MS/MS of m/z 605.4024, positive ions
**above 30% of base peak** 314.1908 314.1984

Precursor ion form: [2M+Na]+. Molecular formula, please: C15H25N5O. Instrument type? Bruker timsTOF Pro 2. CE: 20/40/60 eV combined. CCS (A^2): 242.1.
